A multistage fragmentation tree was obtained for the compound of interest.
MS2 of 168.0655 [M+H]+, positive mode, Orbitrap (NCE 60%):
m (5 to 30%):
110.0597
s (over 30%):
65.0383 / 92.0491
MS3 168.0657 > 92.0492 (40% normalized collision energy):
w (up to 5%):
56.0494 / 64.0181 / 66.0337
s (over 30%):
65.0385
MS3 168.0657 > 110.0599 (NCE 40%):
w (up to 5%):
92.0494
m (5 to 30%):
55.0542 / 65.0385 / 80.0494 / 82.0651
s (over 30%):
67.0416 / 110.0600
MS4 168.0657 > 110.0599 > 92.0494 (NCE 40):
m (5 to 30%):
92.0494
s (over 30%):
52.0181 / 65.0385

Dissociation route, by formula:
C8H10NO3+ -(C2H4O3)-> C6H6N+
C8H10NO3+ -(C2H2O2)-> C6H8NO+ -(H2O)-> C6H6N+
{"formula": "C8H9NO3", "smiles": "COc1cc(C)cnc1C(=O)O"}
